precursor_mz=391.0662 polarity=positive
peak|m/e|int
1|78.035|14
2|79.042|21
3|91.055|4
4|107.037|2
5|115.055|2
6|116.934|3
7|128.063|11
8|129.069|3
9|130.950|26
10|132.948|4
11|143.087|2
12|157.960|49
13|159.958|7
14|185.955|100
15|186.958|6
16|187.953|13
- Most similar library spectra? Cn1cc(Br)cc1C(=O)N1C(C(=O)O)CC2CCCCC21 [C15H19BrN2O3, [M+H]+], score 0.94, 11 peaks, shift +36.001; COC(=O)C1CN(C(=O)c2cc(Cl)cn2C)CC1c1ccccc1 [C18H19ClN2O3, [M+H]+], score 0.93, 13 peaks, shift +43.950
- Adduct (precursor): [M+H]+
- Write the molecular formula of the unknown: C18H19BrN2O3
- formula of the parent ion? C18H20BrN2O3+
- Main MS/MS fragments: 185.955 C6H5BrNO+; 157.960 C5H5BrN+; 128.063 C10H8+; 91.055 C7H7+; 79.042 C5H5N+; 78.035 C5H4N+
- What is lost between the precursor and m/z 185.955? C12H15NO2
- Present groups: carboxylic acid, amide, benzene ring, piperidine, aryl bromide
- Predicted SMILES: Cn1cc(Br)cc1C(=O)N1CCC(C(=O)O)(c2ccccc2)CC1
- So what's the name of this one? 1-(4-bromo-1-methyl-1H-pyrrole-2-carbonyl)-4-phenylpiperidine-4-carboxylic acid
- Which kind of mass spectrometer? Bruker timsTOF Pro 2
- Which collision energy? 60 eV
- Collision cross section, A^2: 187.4
